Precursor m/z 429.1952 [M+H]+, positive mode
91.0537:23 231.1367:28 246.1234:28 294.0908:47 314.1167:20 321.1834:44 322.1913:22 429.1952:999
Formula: C22H28N4O3S
Precursor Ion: C22H29N4O3S+
Fragments: 294.0908 C13H16N3O3S+
Smiles: CCN(Cc1ccccc1)S(=O)(=O)c1c(C)c(-c2nnc(C3CCC3)o2)n(C)c1C
Instrument: Orbitrap ID-X
Collision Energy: 20% (normalized)
